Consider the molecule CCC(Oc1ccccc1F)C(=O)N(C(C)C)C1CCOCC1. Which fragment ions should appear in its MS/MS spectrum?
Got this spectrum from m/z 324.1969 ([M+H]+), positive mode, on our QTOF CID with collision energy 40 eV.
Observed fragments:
• 170.1186   13 [C9H16NO2+]
• 156.1027   7 [C8H14NO2+]
• 153.0719   100 [C9H10FO+]
• 142.1234   33 [C8H16NO+]
• 130.1232   5 [C7H16NO+]
• 128.1079   30 [C7H14NO+]
• 125.0408   53 [C7H6FO+]
• 114.0927   23 [C6H12NO+]
• 111.0251   14 [C6H4FO+]
• 101.0840   7 [C5H11NO+]
• 100.0767   26 [C5H10NO+]
• 98.0975   10 [C6H12N+]
• 88.0767   6 [C4H10NO+]
• 86.0611   10 [C4H8NO+]
• 85.0662   9 [C5H9O+]
• 83.0505   11 [C5H7O+]
